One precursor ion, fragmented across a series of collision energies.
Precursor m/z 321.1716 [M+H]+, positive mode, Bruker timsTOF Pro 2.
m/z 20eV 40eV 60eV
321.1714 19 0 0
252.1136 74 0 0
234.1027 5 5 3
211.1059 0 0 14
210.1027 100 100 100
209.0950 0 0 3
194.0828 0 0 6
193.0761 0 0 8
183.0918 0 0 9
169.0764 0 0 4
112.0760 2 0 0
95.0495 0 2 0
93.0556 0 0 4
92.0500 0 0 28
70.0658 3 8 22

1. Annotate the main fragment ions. 252.1136 C15H14N3O+; 210.1027 C13H12N3+; 92.0500 C6H6N+; 70.0658 C4H8N+
2. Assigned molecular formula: C19H20N4O
3. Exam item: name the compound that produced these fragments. N-[2-(1H-1,3-benzodiazol-2-yl)phenyl]-2-(pyrrolidin-2-yl)acetamide
4. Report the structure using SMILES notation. O=C(CC1CCCN1)Nc1ccccc1-c1nc2ccccc2[nH]1
